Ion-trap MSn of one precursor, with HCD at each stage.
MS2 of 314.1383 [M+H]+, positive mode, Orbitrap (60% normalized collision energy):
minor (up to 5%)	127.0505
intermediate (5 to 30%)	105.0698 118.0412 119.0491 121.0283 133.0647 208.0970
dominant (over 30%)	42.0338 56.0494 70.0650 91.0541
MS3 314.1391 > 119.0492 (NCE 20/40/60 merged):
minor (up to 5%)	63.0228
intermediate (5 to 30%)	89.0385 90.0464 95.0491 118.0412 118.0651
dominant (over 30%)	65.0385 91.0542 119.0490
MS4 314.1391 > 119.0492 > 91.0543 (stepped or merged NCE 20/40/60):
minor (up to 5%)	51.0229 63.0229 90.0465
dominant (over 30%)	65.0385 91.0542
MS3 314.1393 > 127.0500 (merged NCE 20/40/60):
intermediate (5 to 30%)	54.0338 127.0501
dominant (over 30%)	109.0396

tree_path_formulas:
C18H20NO4+ -(C10H13NO3)-> C8H7O+ -(CO)-> C7H7+
FORMULA: C18H19NO4
SMILES: O=C(O)c1cccc(OCCN2CCOc3ccccc3C2)c1
